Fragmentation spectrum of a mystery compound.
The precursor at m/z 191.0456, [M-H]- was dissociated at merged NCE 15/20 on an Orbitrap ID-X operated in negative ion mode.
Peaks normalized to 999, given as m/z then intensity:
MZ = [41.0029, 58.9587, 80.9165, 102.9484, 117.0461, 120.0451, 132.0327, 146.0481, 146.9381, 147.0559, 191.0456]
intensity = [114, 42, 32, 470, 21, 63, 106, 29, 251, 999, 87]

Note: [M-H]- assumed; M = 191.0456 + 1.0073 = 192.0529 Da.
Mass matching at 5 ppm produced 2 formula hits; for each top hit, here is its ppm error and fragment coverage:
C7H10F2N2S -2.1 ppm, 0%
C9H8N2O3 -3.2 ppm, 62%
Assigning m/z 147.0559 as C8H7N2O- works for C9H8N2O3; the same peak has no subformula in C7H10F2N2S.
Scoring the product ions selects C9H8N2O3 (mass error -3.2 ppm, RDBE 7).
Interpretation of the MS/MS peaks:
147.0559 C8H7N2O-, loss of carbon dioxide (CO2)
132.0327 C7H4N2O-, loss of C2H3O2
Which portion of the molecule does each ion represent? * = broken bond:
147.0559 *c1ccc(-c2cnn(C)c2)o1
132.0327 *c1ccc(-c2cnn(*)c2)o1
Final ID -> Cn1cc(-c2ccc(C(=O)O)o2)cn1 | C9H8N2O3
